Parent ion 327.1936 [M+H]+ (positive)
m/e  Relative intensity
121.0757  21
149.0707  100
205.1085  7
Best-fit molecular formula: C17H22N6O. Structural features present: amide; piperidine; pyrazole; pyrimidine. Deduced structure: C(=O)(c1cnn(C)c1C1CC1)N1CCCC(c2ccnc(N)n2)C1. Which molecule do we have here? 4-[1-(5-cyclopropyl-1-methyl-1H-pyrazole-4-carbonyl)piperidin-3-yl]pyrimidin-2-amine. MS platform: Orbitrap ID-X. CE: NCE 30.
